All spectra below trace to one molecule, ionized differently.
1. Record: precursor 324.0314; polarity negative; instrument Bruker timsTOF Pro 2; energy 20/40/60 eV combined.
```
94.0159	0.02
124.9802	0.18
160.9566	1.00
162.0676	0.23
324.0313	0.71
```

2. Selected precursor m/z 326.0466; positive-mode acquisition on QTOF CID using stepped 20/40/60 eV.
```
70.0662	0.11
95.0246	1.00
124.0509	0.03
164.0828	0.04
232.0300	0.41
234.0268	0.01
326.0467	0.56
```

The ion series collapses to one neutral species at 325.0387 from 324.0314 as [M-H]-, 325.0393 from 326.0466 as [M+H]+.
State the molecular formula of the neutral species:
C14H13Cl2N3O2
Write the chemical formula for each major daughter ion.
from the [M+H]+ precursor, 232.0300 C10H12Cl2NO+, 164.0828 C8H10N3O+, 124.0509 C5H6N3O+, 95.0246 C4H3N2O+, 70.0662 C4H8N+
What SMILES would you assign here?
O=C(c1cn[nH]c1)N1CCC(Oc2ccc(Cl)c(Cl)c2)C1
